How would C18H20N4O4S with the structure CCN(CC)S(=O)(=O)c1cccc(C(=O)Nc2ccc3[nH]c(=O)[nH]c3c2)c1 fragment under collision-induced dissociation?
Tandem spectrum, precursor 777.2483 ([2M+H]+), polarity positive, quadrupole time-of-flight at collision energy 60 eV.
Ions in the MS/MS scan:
252.0776 999
389.1276 654
226.0611 435
72.0815 94
361.0964 87
74.0961 44
181.0727 29
168.9942 23
Ion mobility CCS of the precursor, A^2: 261.8
